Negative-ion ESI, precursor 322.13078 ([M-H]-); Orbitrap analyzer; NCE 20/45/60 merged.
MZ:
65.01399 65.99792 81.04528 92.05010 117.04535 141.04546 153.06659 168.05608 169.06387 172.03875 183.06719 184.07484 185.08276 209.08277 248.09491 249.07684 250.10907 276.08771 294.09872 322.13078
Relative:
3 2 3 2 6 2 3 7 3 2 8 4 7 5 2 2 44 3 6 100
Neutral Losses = C2H4 (ethylene) to 294.09872
Formula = C17H17N5O2
Rdbe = 12
Groups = ester, aniline nitrogen, benzene ring, pyrazole, pyrimidine
Smiles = CCOC(=O)c1cnn(-c2cc(Nc3ccccc3)ncn2)c1C
Name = ethyl 1-(6-anilino-4-pyrimidinyl)-5-methyl-1H-pyrazole-4-carboxylate
